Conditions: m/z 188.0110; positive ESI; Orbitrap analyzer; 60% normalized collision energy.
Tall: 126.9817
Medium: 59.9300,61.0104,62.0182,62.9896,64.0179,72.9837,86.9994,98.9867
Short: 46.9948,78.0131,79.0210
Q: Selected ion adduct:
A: [M+H]+
Q: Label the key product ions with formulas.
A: 126.9817 C5H2ClNO+, 98.9867 C4H2ClN+
Q: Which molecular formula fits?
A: C7H6ClNO3
Q: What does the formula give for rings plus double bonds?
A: 5
Q: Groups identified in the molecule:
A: carboxylic acid; methoxy; pyridine; aryl chloride
Q: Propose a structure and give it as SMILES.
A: COc1ccc(Cl)c(C(=O)O)n1
